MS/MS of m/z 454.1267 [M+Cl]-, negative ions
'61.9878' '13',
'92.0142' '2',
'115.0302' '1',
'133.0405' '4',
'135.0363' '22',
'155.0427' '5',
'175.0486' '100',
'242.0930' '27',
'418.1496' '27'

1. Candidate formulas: C11H22F4N9O2P (+0.7 ppm), C22H24ClF2N3O (-0.7 ppm), C20H20F3N5O2 (+0.9 ppm), C25H23ClFN3 (+2.0 ppm), C12H27F2N7O3S2 (-2.8 ppm); 73 CHNOPSFCl formulas within 5 ppm
2. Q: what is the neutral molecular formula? C20H20F3N5O2
3. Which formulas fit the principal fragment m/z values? 418.1496 C20H19F3N5O2-; 175.0486 C7H6F3N2-; 155.0427 C7H5F2N2-; 135.0363 C7H4FN2-; 133.0405 C7H5N2O-
4. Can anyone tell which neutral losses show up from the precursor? ClH (hydrogen chloride) to 418.1496
5. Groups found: amide; pyridine; piperidine; furan; pyrazole; trifluoromethyl
6. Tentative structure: c1(-c2ccco2)cc(C(=O)N2CCCC(N(C)c3ncccc3C(F)(F)F)C2)n[nH]1
7. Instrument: Orbitrap ID-X, MSn scans merged into one pseudo-MS2
8. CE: stepped or merged NCE 15/20/40/60
